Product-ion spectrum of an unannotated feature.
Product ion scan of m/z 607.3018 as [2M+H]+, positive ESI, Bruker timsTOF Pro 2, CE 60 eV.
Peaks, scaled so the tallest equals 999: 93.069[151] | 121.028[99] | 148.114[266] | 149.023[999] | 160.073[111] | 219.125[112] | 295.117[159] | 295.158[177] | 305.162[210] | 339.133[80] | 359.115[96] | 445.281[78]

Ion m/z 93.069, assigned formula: C7H9+
Formula: C17H21NO4
Number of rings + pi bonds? 8
Proposed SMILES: O=C(O)c1cccc(C(=O)N2CCC(C3CCCO3)CC2)c1
